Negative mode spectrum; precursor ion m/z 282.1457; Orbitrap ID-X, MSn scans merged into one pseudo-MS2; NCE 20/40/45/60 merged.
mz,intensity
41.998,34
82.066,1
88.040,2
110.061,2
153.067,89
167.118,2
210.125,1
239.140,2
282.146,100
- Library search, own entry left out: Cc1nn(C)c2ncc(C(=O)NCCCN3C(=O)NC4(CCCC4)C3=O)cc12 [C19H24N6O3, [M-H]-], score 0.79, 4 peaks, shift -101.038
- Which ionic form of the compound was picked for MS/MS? [M-H]-
- What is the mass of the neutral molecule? 283.1532
- Possible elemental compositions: C13H21N3O4 (-0.8 ppm), C8H22ClN7O2 (+2.2 ppm), C14H22FN3S (+4.0 ppm); 6 CHNOPSFCl formulas within 5 ppm
- Suggest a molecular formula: C13H21N3O4
- Diagnostic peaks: 41.998 = cyanate
- Structure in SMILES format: COCC(=O)NCCCN1C(=O)NC2(CCCC2)C1=O
